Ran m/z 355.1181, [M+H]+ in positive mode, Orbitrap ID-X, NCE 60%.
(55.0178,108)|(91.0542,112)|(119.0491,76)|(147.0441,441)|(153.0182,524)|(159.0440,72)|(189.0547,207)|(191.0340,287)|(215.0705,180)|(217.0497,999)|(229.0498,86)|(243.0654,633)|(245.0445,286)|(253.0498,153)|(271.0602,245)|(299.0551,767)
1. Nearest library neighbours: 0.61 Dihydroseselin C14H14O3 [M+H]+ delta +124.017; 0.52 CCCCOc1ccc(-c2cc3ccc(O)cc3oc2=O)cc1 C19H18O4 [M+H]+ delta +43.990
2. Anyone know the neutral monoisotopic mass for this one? 354.1103
3. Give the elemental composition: C20H18O6
4. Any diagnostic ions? 153.0182 = flavonoid A-ring RDA ion (1,3A+), 91.0542 = benzyl/tropylium
5. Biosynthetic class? Shikimates and Phenylpropanoids; Isoflavonoids
6. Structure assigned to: Licoisoflavone A
7. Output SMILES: CC(C)=CCc1c(O)ccc(-c2coc3cc(O)cc(O)c3c2=O)c1O
8. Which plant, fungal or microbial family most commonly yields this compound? Fabaceae
